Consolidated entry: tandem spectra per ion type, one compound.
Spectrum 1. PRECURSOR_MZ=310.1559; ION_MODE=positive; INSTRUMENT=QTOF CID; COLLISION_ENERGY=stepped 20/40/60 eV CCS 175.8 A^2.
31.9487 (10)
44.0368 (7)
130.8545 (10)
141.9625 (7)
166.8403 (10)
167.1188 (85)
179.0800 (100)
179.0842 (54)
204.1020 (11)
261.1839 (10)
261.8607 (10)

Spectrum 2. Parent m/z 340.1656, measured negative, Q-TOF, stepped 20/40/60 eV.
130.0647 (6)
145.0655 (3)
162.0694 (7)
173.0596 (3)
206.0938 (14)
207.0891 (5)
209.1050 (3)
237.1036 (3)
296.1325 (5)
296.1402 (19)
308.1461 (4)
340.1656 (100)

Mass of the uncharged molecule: 341.1748 from 310.1559 as [M+H-CH3OH]+, 341.1729 from 340.1656 as [M-H]-.
What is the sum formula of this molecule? C19H23N3O3
Assign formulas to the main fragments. from the [M+H-CH3OH]+ precursor, 179.0800 C9H11N2O2+
Enter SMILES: COC1(c2ccccc2)CN(C(=O)c2n[nH]c3c2CC(C)OC3C)C1
What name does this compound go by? rac-1-[(5R,7S)-5,7-dimethyl-1H,4H,5H,7H-pyrano[3,4-c]pyrazole-3-carbonyl]-3-methoxy-3-phenylazetidine
